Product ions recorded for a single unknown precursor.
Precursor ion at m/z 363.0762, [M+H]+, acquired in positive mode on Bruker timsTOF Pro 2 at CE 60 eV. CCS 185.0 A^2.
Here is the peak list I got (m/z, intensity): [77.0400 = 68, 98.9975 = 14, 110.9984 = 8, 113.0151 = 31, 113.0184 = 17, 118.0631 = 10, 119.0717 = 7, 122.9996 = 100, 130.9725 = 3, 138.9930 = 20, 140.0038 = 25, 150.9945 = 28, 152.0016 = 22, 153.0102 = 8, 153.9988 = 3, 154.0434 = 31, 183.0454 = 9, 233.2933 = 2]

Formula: C14H19ClN2O5S
Smiles: CCCC(NS(=O)(=O)c1cc(C(=O)NC)cc(Cl)c1C)C(=O)O
